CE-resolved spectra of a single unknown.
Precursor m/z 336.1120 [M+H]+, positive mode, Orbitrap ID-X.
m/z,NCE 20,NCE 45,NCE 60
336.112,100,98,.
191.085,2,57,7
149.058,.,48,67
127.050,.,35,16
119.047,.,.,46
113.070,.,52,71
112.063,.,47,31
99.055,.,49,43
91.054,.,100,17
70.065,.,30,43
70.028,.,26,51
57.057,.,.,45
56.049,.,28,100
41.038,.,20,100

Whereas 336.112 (C14H18N5O3S+) is the most intense fragment under gentle conditions, 56.049 (C3H6N+) prevails under harsh ones.
MS2 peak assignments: 191.085 C7H15N2O2S+; 119.047 C6H5N3+; 113.070 C5H9N2O+; 70.065 C4H8N+; 70.028 C3H4NO+; 57.057 C3H7N+; 56.049 C3H6N+; 41.038 C3H5+
Give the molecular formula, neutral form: C14H17N5O3S
Give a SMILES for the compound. O=C(c1ccc2nccn2n1)N1CCN(S(=O)(=O)C2CC2)CC1
